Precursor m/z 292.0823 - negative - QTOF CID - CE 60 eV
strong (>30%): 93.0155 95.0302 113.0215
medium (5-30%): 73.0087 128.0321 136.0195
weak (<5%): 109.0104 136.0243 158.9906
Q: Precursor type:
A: [M-H]-
Q: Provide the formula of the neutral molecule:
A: C12H17F2NO3S
Q: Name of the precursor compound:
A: 2,3-difluoro-N-(2-methoxy-3-methylbutyl)benzene-1-sulfonamide
Q: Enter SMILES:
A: COC(CNS(=O)(=O)c1cccc(F)c1F)C(C)C
